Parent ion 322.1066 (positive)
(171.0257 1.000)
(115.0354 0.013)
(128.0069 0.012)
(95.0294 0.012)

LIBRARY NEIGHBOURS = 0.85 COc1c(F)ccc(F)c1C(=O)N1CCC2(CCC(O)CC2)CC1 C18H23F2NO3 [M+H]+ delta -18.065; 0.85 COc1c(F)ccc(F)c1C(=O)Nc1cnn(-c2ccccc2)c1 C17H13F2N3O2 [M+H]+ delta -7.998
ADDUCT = [M+H]+
FORMULA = C14H15F4NO3
SMILES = c1(F)cc(OC)cc(F)c1C(=O)N1CCC(O)(C(F)F)CC1
INSTRUMENT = Bruker timsTOF Pro 2
COLLISION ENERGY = 40 eV
CCS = 165.2
